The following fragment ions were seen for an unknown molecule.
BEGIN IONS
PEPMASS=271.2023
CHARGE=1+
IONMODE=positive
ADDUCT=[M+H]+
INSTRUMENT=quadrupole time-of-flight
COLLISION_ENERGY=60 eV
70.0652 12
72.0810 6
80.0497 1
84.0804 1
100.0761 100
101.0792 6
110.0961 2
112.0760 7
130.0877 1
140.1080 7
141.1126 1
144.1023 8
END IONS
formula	C14H26N2O3
groups	alcohol, tertiary amine, morpholine
smiles	OC(CN1CCOCC1)CN1CCOC2(CCC2)C1
